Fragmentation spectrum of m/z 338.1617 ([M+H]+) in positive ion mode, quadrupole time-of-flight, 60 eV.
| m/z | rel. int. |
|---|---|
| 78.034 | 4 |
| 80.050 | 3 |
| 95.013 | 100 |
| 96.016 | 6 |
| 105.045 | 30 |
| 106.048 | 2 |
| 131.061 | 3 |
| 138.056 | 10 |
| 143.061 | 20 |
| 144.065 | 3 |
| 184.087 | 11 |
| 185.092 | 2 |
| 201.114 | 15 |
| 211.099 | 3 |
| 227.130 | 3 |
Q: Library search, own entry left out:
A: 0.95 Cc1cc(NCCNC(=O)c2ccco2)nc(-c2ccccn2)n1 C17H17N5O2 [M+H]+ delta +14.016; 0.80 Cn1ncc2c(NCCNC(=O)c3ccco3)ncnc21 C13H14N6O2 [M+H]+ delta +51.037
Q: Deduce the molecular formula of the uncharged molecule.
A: C18H19N5O2
Q: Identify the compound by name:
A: N-(2-{[5,6-dimethyl-2-(pyridin-2-yl)pyrimidin-4-yl]amino}ethyl)furan-2-carboxamide
Q: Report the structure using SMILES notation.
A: Cc1nc(-c2ccccn2)nc(NCCNC(=O)c2ccco2)c1C
